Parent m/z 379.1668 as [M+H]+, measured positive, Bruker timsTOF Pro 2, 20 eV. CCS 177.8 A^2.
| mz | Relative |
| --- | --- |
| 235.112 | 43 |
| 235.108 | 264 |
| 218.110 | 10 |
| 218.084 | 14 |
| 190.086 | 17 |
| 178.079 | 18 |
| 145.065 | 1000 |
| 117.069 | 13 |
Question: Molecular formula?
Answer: C22H22N2O4
Question: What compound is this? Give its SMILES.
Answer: CC(NC(=O)COc1cccc(N2CCCC2=O)c1)c1cc2ccccc2o1
